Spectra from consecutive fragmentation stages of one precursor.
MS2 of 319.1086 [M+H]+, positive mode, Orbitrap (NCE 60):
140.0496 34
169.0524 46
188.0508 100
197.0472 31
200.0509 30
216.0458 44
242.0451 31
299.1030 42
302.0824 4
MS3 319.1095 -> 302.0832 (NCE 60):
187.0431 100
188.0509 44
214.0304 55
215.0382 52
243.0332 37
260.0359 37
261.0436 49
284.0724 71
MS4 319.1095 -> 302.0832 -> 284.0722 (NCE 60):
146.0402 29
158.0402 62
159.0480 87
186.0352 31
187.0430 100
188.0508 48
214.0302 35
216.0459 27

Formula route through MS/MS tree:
C16H16FN2O4+ -(H3N)-> C16H13FNO4+ -(H2O)-> C16H11FNO3+
- Give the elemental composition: C16H15FN2O4
- Proposed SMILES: CC1COc2c(C3(N)CC3)c(F)cc3c(=O)c(C(=O)O)cn1c23
- Proper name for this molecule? Pazufloxacin
